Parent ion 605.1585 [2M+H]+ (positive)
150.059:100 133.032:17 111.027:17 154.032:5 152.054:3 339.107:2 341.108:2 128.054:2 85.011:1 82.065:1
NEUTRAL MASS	302.0759
FORMULA	C12H18N2O3S2
SMILES	O=C(NCCc1cccs1)NC1CCCS(=O)(=O)C1
INSTRUMENT	Bruker timsTOF Pro 2
COLLISION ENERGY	60 eV
CCS	233.7
